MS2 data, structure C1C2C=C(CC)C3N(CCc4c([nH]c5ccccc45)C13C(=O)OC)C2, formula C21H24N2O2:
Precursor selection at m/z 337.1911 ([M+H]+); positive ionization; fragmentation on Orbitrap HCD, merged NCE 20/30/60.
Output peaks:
INTENSE: m/z 144.0807 [C10H10N+],337.1912 [C21H25N2O2+]
MODERATE: m/z 93.0696 [C7H9+],165.0911 [C10H13O2+],173.1076,91.0539 [C7H7+]
FAINT: m/z 95.0489,133.0646
